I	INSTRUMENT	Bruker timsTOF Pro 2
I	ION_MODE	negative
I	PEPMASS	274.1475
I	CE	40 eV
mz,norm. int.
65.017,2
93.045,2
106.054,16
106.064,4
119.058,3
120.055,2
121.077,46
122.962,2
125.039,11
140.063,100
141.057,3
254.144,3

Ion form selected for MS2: [M-H]-
Neutral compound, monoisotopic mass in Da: 275.1546
Give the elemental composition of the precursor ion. C14H17FN5-
Major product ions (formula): 140.063 C6H7FN3-; 121.077 C7H9N2-
Q: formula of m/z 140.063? C6H7FN3-
Proposed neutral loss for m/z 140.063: C8H10N2
Which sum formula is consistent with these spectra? C14H18FN5
Ring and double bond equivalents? 8
Please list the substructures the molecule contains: piperidine; imidazole; pyrimidine; aryl fluoride
What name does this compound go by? 4-ethyl-5-fluoro-6-[4-(1H-imidazol-2-yl)piperidin-1-yl]pyrimidine
Give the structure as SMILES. [nH]1ccnc1C1CCN(c2ncnc(CC)c2F)CC1
